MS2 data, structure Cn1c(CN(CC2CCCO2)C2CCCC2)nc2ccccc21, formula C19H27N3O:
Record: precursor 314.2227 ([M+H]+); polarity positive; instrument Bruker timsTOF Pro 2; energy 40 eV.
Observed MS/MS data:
data = [(70.066,352,"C4H8N+"),(83.050,48,"C5H7O+"),(85.065,36,"C5H9O+"),(86.061,24),(96.081,26,"C6H10N+"),(114.092,677,"C6H12NO+"),(133.077,21,"C8H9N2+"),(138.128,21,"C9H16N+"),(145.076,324,"C9H9N2+"),(182.154,1000,"C11H20NO+")]
Ion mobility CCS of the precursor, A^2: 177.6
